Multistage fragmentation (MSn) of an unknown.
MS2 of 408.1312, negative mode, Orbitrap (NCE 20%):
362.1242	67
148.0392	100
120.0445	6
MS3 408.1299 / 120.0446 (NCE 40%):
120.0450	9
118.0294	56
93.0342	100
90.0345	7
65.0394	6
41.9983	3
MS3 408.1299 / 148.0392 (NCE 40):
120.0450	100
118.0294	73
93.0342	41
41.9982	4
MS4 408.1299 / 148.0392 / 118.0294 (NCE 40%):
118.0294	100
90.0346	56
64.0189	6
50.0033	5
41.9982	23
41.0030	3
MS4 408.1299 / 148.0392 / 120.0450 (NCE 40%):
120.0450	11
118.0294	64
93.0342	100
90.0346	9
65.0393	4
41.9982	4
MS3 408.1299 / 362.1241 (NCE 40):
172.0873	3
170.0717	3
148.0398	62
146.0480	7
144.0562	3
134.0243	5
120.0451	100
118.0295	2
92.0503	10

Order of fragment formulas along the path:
C20H18N5O5-, minus C13H12N4O4 gives C7H6NO-
C20H18N5O5-, minus CH2O2 gives C19H16N5O3-
1. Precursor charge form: [M+HCOO]-
2. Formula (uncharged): C19H17N5O3
3. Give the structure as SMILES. Cn1nc(-c2cccnc2)cc1CNC(=O)Cn1c(=O)oc2ccccc21
